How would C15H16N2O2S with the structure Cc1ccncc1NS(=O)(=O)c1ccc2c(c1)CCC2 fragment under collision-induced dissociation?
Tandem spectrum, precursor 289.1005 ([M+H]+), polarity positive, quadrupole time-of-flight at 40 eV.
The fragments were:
TALL: 108.0685 [C6H8N2+] | MEDIUM: 80.0495 [C5H6N+] / 107.0607 [C6H7N2+] | SHORT: 79.0416 [C5H5N+] / 81.0571
